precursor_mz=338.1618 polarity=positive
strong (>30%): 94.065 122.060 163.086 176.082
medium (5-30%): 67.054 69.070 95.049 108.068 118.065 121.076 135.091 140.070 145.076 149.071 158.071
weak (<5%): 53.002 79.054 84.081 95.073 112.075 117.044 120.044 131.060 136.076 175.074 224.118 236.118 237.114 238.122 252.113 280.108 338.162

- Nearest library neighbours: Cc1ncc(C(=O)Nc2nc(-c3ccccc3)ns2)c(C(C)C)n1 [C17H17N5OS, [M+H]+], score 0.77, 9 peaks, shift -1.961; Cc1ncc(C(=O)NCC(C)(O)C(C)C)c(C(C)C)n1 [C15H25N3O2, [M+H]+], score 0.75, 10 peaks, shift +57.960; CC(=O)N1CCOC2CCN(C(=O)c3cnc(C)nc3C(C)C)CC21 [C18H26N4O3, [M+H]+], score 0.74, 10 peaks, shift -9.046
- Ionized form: [M+H]+
- Determine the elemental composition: C18H19N5O2
- Which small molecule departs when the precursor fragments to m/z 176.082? C9H10N2O
- Tentative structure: c1(C)ncc(C(=O)Oc2ccc(-c3ncn(C)n3)cc2)c(C(C)C)n1
- Instrument: Orbitrap ID-X
- CE: NCE 45
